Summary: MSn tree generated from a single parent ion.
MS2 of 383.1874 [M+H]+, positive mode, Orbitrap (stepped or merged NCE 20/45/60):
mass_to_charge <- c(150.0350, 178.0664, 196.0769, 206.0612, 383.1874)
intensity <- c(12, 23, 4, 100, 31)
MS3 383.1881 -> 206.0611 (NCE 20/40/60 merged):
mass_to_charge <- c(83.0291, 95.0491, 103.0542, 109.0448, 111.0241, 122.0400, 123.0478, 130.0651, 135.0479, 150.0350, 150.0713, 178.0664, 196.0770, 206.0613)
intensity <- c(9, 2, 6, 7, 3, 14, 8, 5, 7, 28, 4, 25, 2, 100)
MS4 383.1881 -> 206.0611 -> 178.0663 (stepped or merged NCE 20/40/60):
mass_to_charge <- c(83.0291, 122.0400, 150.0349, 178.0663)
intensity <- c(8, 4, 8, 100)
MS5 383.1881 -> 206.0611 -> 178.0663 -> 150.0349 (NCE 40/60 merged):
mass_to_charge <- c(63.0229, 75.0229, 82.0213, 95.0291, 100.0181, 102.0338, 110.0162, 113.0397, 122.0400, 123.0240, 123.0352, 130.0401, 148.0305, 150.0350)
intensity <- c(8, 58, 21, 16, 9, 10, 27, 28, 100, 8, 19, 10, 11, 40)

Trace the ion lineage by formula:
C21H24FN4O2+ -(C10H15N3)-> C11H9FNO2+ -(CO)-> C10H9FNO+ -(C2H4)-> C8H5FNO+
1. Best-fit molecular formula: C21H23FN4O2
2. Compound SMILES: Cc1ccncc1N1CCN(C(=O)c2cc(N3CCCC3=O)ccc2F)CC1
